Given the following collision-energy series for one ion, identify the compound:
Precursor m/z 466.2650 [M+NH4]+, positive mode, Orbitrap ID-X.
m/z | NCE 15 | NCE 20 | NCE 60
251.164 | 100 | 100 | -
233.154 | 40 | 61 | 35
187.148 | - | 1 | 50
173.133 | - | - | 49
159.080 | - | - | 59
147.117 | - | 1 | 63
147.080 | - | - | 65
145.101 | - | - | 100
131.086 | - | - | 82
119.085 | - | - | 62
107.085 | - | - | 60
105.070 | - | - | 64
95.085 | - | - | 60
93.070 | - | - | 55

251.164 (C15H23O3+) rules the low-energy spectrum, and 145.101 (C11H13+) rules the high-energy one.
fragments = 251.164 C15H23O3+, 233.154 C15H21O2+, 173.133 C13H17+, 159.080 C11H11O+, 147.117 C11H15+, 147.080 C10H11O+, 145.101 C11H13+, 131.086 C10H11+
formula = C21H36O10
class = Lipids and lipid-like molecules > Prenol lipids > Terpene glycosides
smiles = C(O)C1(O)CCC(C(C)(C)OC2OC(CO)C(O)C(O)C2O)CC2C1CC(=O)C2(C)O
name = Atractyloside A
